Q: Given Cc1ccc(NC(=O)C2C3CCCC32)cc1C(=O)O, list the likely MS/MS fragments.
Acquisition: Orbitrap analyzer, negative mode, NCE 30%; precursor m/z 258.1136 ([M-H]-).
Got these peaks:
# tall, above 30% of base peak
106.0658 [C7H8N-]	214.1233 [C14H16NO-]
# medium, 5-30%
107.0498 [C7H7O-]
# short, below 5%
258.1131 [C15H16NO3-]
